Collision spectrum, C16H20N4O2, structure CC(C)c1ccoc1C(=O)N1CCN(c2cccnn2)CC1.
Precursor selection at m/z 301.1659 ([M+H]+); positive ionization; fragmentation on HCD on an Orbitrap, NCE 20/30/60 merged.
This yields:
large, over 30%: [137.0596; 301.1662]
medium, 5 to 30%: [79.0539; 81.0696; 91.0539; 95.0488; 109.0281; 109.0645; 119.0489; 180.1020; 191.0927]
small, up to 5%: [53.0384; 55.0176; 69.0332; 81.0331; 163.0979]
